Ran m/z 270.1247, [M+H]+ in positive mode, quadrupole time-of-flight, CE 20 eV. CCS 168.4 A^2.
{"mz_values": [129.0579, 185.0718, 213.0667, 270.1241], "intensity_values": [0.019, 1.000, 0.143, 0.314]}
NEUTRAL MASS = 269.1164
FORMULA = C15H15N3O2
PRECURSOR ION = C15H16N3O2+
RDBE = 10
SMILES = C(=O)(NCC(=O)NCC=C)c1ccnc2ccccc12
